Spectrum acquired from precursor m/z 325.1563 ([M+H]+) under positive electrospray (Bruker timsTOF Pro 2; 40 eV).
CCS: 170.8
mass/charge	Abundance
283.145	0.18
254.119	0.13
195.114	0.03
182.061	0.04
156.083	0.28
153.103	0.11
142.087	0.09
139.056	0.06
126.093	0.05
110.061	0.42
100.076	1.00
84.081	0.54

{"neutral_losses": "C2H2O (ketene) to 283.145", "formula": "C16H21FN2O4", "smiles": "CC(=O)N1CCCC(O)(C(=O)NCCOc2cccc(F)c2)C1"}
